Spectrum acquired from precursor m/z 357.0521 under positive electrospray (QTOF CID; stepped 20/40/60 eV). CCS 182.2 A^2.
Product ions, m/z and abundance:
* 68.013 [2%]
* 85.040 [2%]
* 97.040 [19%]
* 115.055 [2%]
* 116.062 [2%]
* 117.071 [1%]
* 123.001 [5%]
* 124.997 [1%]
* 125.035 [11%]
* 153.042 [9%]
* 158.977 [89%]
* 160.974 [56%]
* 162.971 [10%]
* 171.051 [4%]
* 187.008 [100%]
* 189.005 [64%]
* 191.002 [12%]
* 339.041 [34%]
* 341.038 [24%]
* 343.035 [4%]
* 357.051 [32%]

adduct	[M+H]+
formula	C14H14Cl2N4O3
smiles	CC(C)(NC(=O)Cn1cc(C(=O)O)nn1)c1ccc(Cl)c(Cl)c1
